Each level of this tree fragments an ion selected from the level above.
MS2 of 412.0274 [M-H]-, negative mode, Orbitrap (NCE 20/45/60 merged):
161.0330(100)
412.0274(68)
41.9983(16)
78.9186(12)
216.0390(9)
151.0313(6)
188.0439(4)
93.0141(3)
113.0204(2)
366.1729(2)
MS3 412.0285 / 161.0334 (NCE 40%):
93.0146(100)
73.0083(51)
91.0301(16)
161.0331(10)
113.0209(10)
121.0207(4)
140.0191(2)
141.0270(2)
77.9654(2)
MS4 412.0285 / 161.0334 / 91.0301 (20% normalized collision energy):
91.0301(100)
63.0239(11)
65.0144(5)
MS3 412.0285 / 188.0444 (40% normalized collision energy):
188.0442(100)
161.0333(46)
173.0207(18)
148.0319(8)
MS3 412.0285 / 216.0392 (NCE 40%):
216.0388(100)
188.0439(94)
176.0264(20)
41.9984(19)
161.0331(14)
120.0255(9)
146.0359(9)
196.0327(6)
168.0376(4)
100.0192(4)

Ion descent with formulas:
C17H14BrF3N3O-, minus C11H10BrNO gives C6H4F3N2-, minus CHF3 gives C5H3N2-
C17H14BrF3N3O-, minus C10H9BrO gives C7H5F3N3-
C17H14BrF3N3O-, minus C9H9Br gives C8H5F3N3O-
Formula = C17H15BrF3N3O
Smiles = O=C(N1CCc2[nH]nc(C(F)(F)F)c2C1)C1(c2ccc(Br)cc2)CC1
